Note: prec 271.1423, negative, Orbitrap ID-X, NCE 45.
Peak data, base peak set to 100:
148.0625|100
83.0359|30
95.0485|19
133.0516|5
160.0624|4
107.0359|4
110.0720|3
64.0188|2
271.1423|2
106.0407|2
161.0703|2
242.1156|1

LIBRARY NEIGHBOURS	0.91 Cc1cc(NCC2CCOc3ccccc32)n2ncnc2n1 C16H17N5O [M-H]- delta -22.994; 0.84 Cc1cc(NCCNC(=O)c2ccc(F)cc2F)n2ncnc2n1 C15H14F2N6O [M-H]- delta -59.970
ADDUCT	[M-H]-
FORMULA	C12H16N8
FRAGMENTS	160.0624 C7H6N5-, 148.0625 C6H6N5-, 133.0516 C6H5N4-, 95.0485 C4H5N3-
SMILES	Cc1cc(NCCc2nnc(C)n2C)n2ncnc2n1
